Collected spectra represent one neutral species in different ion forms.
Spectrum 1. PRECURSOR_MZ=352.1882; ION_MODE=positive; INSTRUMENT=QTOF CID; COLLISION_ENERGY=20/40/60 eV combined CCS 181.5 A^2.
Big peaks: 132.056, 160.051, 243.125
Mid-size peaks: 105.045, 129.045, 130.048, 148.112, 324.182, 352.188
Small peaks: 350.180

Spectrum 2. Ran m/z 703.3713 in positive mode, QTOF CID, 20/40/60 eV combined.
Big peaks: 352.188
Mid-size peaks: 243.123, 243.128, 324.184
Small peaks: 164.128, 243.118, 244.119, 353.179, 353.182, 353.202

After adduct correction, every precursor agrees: 351.1809 from 352.1882 as [M+H]+; 351.1820 from 703.3713 as [2M+H]+.
Q: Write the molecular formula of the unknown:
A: C18H21N7O
Q: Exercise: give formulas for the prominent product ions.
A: from the [M+H]+ precursor, 243.125 C13H15N4O+; 160.051 C8H6N3O+; 132.056 C7H6N3+; 129.045 C8H5N2+; 105.045 C6H5N2+
Q: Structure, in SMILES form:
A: Cc1nc2c(C(=O)N3CCCC3Cn3cc(C4CC4)nn3)ccnc2[nH]1
